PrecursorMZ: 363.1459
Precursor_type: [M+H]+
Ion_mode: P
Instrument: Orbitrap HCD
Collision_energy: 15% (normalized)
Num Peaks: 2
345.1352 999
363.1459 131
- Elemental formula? C17H19FN4O4
- Product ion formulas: 345.1352 C17H18FN4O3+
- Connectivity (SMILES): CC(C)(O)c1ncc(-c2cc([N+](=O)[O-])c(N)c(C3CCCO3)c2F)cn1
